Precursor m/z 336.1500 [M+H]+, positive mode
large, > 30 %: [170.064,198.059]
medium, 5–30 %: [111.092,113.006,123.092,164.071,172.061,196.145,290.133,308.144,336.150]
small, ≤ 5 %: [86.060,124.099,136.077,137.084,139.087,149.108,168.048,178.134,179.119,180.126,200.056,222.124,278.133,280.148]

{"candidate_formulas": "C13H26N3O3PS (-1.6 ppm), C15H27ClNO3P (+3.0 ppm), C15H21N5O2S (+3.4 ppm), C8H21F3N7O2P (-5.7 ppm), C9H21ClF3N7O (-6.3 ppm); 45 CHNOPSFCl formulas within 10 ppm", "formula": "C15H21N5O2S", "precursor_ion": "C15H22N5O2S+", "fragments": "222.124 C11H16N3O2+; 196.145 C10H18N3O+; 179.119 C10H15N2O+; 178.134 C10H16N3+; 139.087 C7H11N2O+; 123.092 C7H11N2+; 111.092 C6H11N2+; 86.060 C4H8NO+", "rdbe": "8", "smiles": "CCc1nnsc1C(=O)NC1CCOC1c1c(C)nn(C)c1C", "instrument": "Bruker timsTOF Pro 2", "collision_energy": "20 eV", "ccs": "181.5"}
